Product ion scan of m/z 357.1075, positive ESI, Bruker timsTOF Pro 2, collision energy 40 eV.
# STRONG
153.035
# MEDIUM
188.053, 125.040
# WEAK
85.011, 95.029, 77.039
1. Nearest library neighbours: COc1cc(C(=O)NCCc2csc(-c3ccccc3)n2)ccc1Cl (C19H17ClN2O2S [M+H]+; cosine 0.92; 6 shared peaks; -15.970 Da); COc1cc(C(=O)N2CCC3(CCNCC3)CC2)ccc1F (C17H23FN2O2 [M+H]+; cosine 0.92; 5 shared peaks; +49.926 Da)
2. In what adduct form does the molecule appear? [M+H]+
3. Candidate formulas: C19H17FN2O2S (+2.1 ppm), C10H21Cl2F3N4O2 (+2.4 ppm), C17H19F2O4P (+3.7 ppm), C24H17ClO (+9.6 ppm); 110 CHNOPSFCl formulas within 10 ppm
4. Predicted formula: C19H17FN2O2S
5. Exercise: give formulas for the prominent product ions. 153.035 C8H6FO2+, 125.040 C7H6FO+, 95.029 C6H4F+
6. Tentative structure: COc1ccc(C(=O)NCCc2csc(-c3ccccc3)n2)cc1F
